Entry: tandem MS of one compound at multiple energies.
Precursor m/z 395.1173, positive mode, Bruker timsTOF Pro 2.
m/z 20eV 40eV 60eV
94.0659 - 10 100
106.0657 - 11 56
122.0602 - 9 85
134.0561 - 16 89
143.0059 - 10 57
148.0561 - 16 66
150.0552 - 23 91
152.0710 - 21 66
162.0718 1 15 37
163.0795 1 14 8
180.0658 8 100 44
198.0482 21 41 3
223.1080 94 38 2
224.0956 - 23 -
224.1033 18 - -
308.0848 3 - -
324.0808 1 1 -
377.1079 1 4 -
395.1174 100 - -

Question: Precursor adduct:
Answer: [M+H]+
Question: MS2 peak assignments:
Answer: 223.1080 C11H15N2O3+; 198.0482 C10H10ClFN+; 180.0658 C9H10NO3+; 163.0795 C10H10FN+; 162.0718 C10H9FN+; 152.0710 C8H10NO2+; 150.0552 C8H8NO2+; 148.0561 C9H7FN+
Question: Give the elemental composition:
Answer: C19H20ClFN2O4
Question: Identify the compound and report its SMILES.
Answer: O=C(c1coc(C2CCOCC2)n1)N1CCOC(c2ccc(F)cc2Cl)C1
